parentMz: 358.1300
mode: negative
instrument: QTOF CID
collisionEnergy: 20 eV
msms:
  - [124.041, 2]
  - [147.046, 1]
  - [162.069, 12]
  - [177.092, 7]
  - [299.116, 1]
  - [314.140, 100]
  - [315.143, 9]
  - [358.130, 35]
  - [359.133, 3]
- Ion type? [M-H]-
- Proposed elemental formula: C19H21NO6
- Fragmentation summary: 314.140 C18H20NO4-, 177.092 C11H13O2-, 162.069 C10H10O2-
- What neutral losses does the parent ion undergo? CO2 (carbon dioxide) to 314.140
- What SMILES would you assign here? COc1cc2c(cc1OC)C(CC(=O)O)N(C(=O)c1ccoc1C)CC2
